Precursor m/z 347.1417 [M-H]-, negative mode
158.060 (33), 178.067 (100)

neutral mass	348.1485
formula	C18H21FN2O4
fragments	158.060 C10H8NO-
smiles	CC(CN(C(=O)c1cc(N2CCCC2=O)ccc1F)C1CC1)C(=O)O
instrument	Bruker timsTOF Pro 2
collision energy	40 eV
ccs	188.1
